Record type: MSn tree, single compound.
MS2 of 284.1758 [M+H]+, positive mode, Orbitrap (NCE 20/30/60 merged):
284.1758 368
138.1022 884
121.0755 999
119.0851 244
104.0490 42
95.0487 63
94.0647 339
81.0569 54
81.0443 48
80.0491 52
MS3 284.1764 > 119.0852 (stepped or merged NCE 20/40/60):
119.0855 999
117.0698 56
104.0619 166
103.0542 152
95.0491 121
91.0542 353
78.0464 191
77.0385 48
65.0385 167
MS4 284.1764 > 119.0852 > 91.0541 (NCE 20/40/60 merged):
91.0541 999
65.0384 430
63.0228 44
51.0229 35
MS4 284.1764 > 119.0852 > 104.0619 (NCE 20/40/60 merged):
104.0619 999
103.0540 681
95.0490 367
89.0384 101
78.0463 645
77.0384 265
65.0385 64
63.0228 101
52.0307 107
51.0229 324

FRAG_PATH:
C17H22N3O+ -(C8H11N3O)-> C9H11+ -(C2H4)-> C7H7+
C17H22N3O+ -(C8H11N3O)-> C9H11+ -(CH3)-> C8H8+
1. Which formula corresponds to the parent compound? C17H21N3O
2. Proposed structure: CCc1cccc(CC(=O)NC2CCc3[nH]ncc3C2)c1
